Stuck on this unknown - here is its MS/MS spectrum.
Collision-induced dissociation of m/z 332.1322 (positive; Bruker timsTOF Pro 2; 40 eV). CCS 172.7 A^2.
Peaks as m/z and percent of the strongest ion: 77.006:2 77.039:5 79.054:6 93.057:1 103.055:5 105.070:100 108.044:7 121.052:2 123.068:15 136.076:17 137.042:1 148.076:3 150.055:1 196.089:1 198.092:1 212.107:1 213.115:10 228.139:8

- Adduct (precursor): [M+H]+
- Give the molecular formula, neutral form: C18H21NO3S
- Any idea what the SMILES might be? COc1ccccc1NC(=O)C(C)S(=O)Cc1cccc(C)c1
